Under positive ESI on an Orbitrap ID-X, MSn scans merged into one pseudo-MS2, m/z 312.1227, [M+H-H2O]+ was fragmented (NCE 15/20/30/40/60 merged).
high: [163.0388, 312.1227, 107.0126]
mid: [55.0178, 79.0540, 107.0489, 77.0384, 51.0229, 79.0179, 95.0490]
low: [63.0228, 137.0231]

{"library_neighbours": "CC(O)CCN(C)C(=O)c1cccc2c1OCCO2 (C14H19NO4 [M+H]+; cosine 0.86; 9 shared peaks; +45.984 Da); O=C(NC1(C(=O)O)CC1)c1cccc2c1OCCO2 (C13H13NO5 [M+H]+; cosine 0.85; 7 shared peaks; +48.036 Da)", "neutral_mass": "329.1263", "candidate_formulas": "C18H19NO5 (-1.0 ppm), C9H21FN5O5P (-1.4 ppm), C11H19N7O3S (-3.1 ppm), C12H28NO3PS2 (+3.5 ppm), C13H22F3NO3S (-3.8 ppm); 24 CHNOPSFCl formulas within 5 ppm", "formula": "C18H19NO5", "fragments": "163.0388 C9H7O3+; 107.0489 C7H7O+; 107.0126 C6H3O2+; 79.0540 C6H7+; 79.0179 C5H3O+; 77.0384 C6H5+; 55.0178 C3H3O+; 51.0229 C4H3+", "rdbe": "10", "smiles": "c12c(cccc1C(=O)NCC1(O)CCCc3occc31)OCCO2"}
